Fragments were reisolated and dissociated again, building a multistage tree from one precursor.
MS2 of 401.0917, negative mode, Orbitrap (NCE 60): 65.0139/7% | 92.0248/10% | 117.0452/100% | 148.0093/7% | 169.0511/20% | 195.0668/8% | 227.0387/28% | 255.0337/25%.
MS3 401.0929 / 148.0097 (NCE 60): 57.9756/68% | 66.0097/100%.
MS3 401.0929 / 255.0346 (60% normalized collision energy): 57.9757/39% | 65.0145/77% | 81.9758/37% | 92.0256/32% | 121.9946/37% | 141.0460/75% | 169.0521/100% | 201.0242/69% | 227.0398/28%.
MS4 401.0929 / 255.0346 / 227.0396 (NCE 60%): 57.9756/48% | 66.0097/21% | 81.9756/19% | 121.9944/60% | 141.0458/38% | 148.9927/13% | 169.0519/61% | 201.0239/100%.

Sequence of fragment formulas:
C19H13N8OS-, minus C7H6N4 gives C12H7N4OS-, minus CO gives C11H7N4S-
Note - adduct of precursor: [M-H]-. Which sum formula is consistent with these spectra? C19H14N8OS. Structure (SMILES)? O=c1cc(CSc2nnnn2-c2ccccc2)nc2nc(-c3ccccc3)[nH]n12.
